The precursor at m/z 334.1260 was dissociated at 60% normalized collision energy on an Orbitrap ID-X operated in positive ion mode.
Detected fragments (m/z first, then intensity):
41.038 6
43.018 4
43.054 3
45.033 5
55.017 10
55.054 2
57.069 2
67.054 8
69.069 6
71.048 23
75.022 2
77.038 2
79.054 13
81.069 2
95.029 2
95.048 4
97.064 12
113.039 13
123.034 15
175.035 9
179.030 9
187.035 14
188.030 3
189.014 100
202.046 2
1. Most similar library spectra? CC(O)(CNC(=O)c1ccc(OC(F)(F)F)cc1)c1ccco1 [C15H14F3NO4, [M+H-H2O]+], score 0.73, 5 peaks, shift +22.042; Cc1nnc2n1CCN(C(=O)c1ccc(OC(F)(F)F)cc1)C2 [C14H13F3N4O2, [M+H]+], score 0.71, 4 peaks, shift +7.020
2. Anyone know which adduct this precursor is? [M+H]+
3. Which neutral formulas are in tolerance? C15H18F3NO4 (-0.2 ppm), C11H17F2N7OS (+1.2 ppm), C12H20ClN5O4 (-5.0 ppm); 33 CHNOPSFCl formulas within 5 ppm
4. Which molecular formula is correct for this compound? C15H18F3NO4
5. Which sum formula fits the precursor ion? C15H19F3NO4+
6. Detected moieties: amide; methoxy; benzene ring; trifluoromethyl
7. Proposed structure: COCC(NC(=O)c1ccc(OC(F)(F)F)cc1)C1CCCO1
